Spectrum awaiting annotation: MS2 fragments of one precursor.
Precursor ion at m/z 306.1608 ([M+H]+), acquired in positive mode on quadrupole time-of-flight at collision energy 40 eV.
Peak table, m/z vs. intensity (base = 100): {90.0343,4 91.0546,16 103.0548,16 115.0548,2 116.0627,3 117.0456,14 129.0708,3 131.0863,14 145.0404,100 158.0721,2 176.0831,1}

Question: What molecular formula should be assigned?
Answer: C19H19N3O
Question: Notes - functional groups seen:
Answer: amide, benzene ring, pyrazole
Question: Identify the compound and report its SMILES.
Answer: CN(CC1(c2ccccc2)CC1)C(=O)c1cccc2cn[nH]c12
